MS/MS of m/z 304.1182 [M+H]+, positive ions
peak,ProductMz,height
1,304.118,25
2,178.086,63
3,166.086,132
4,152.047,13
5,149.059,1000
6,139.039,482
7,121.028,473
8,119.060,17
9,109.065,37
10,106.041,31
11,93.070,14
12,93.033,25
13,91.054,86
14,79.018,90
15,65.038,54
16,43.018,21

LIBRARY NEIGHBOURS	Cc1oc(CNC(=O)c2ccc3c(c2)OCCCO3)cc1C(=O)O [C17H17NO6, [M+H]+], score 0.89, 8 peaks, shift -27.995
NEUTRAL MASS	303.1107
FORMULA	C16H17NO5
FRAGMENTS	166.086 C9H12NO2+, 149.059 C9H9O2+, 139.039 C7H7O3+, 121.028 C7H5O2+, 79.018 C5H3O+
SMILES	COc1ccc(C)cc1C(=O)NCc1cc(C(=O)O)c(C)o1
INSTRUMENT	Orbitrap ID-X
COLLISION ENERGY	stepped or merged NCE 15/20/60
